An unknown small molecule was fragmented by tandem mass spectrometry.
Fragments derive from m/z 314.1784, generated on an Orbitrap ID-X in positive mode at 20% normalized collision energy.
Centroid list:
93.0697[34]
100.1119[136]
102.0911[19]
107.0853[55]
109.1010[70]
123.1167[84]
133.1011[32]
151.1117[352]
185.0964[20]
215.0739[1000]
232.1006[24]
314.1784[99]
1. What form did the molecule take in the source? [M+H]+
2. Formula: C16H27NO3S
3. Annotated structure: CC1(C)C2CCC1(CS(=O)(=O)NC1CCCCC1)C(=O)C2
